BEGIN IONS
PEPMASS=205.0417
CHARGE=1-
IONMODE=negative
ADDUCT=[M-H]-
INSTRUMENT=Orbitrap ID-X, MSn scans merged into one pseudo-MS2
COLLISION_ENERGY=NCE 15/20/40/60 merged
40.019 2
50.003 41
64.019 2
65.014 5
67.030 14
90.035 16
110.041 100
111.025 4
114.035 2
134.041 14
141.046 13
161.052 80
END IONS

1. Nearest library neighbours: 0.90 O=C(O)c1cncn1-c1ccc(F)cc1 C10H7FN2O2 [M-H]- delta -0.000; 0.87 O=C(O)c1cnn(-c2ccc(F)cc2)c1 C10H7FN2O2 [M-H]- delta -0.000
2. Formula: C10H7FN2O2
3. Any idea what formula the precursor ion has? C10H6FN2O2-
4. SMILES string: c1c(F)ccc(-n2ccnc2)c1C(=O)O
5. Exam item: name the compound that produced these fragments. 5-fluoro-2-(1H-imidazol-1-yl)benzoic acid
